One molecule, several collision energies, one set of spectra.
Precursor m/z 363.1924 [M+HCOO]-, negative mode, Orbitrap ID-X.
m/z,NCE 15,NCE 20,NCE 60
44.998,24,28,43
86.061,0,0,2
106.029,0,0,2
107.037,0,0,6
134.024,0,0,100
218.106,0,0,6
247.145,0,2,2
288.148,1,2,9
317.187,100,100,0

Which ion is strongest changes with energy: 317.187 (C18H25N2O3-) at the low end, 134.024 (C7H4NO2-) at the high end.
Question: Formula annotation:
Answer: C18H26N2O3
Question: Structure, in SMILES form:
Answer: C(C)CC(=O)N1CCC(C(=O)Nc2ccc(OCC)cc2)CC1
Question: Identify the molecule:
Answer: 1-butanoyl-N-(4-ethoxyphenyl)piperidine-4-carboxamide
